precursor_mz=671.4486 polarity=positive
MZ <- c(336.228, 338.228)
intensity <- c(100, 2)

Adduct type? [2M+H]+
Monoisotopic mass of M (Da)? 335.2209
Elemental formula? C18H29N3O3
Q: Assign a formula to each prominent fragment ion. 336.228 C18H30N3O3+
Instrument: Bruker timsTOF Pro 2
CE: 20 eV
CCS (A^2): 257.6
